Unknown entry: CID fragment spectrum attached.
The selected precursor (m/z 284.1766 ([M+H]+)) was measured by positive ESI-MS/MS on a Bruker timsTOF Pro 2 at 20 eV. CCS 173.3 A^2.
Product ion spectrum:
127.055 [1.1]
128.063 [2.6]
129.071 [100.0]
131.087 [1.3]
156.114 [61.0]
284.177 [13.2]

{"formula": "C17H21N3O", "smiles": "c1ccc2c(c1)C1CCC2N1Cc1noc(C(C)(C)C)n1"}
